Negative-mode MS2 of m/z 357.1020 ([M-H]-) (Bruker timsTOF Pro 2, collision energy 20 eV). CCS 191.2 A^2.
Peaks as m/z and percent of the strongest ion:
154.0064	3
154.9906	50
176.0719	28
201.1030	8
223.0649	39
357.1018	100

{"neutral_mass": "358.1084", "precursor_ion": "C19H18ClN2O3-", "fragments": "223.0649 C11H12ClN2O-; 201.1030 C12H13N2O-; 176.0719 C10H10NO2-", "formula": "C19H19ClN2O3", "rdbe": "11", "groups": "amide, phenol, benzene ring, piperazine, aryl chloride", "smiles": "c1c(C)ccc(C(=O)N2CCN(C(=O)c3ccc(Cl)cc3)CC2)c1O", "name": "2-[4-(4-chlorobenzoyl)piperazine-1-carbonyl]-5-methylphenol"}
